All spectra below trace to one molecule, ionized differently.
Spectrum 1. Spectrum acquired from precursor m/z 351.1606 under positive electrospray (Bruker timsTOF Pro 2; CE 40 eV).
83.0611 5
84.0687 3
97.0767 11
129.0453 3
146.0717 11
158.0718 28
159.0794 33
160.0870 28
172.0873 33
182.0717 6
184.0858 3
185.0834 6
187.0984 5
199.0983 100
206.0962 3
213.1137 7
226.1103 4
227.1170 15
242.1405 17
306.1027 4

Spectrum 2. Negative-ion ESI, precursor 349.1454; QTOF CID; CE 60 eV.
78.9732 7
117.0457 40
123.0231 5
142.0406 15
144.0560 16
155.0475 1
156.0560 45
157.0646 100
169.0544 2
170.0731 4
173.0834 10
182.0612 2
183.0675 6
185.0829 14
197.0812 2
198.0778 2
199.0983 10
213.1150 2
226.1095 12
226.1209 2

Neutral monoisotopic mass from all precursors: 350.1533 from 351.1606 as [M+H]+; 350.1527 from 349.1454 as [M-H]-.
Question: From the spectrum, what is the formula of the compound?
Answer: C15H22N6O2S
Question: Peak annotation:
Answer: from the [M-H]- precursor, 226.1095 C12H12N5-, 183.0675 C10H7N4-, 173.0834 C9H9N4-, 123.0231 C2H7N2O2S-, 78.9732 HNO2S-
Question: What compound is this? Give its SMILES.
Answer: O=S(=O)(N(C)C)N1CCN(Cc2nc(N)c3ccccc3n2)CC1
